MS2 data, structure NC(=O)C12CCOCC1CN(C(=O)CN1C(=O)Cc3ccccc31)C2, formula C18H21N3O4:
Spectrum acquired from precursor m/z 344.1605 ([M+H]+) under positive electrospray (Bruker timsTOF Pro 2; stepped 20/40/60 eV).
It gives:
(91.0553,10) = C7H7+,
(118.0663,100) = C8H8N+,
(126.0924,13) = C7H12NO+,
(146.0612,47) = C9H8NO+,
(171.1137,50) = C8H15N2O2+,
(174.0561,14) = C10H8NO2+,
(299.1402,4) = C17H19N2O3+,
(344.1612,29) = C18H22N3O4+
